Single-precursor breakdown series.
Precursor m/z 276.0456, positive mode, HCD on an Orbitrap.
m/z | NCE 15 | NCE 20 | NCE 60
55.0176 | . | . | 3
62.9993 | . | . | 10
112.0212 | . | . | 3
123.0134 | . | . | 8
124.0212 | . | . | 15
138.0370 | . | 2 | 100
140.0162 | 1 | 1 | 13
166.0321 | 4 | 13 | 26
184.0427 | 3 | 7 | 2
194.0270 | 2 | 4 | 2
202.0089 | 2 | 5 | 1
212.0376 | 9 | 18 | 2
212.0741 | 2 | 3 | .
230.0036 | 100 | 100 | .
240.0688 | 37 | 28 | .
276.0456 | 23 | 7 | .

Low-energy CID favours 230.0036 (C9H9ClNO2S+), whereas high-energy CID favours 138.0370 (C7H8NS+).
1. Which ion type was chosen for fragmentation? [M+H]+
2. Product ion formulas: 240.0688 C11H14NO3S+; 230.0036 C9H9ClNO2S+; 212.0376 C9H10NO3S+; 166.0321 C8H8NOS+; 140.0162 C6H6NOS+; 138.0370 C7H8NS+; 124.0212 C6H6NS+; 62.9993 C2H4Cl+
3. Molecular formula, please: C11H14ClNO3S
4. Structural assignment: CCOC(=O)C(=C(O)C(C)Cl)c1nc(C)cs1
